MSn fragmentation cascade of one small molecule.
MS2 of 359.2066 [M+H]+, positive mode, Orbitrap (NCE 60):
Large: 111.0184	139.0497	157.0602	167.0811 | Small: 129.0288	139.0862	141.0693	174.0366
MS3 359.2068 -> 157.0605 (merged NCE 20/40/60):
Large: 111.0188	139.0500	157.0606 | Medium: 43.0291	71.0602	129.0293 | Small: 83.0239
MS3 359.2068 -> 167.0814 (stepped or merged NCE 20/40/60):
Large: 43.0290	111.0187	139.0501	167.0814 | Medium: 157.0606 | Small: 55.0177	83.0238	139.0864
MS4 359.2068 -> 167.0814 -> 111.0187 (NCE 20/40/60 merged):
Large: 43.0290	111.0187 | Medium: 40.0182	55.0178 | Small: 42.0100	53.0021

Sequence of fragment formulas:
C19H27N4O3+ -(C11H16N2O)-> C8H11N2O2+ -(C4H8)-> C4H3N2O2+
1. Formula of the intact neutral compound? C19H26N4O3
2. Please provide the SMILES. CCOc1nn(CC)cc1C(=O)N1CCN(c2ccccc2OC)CC1
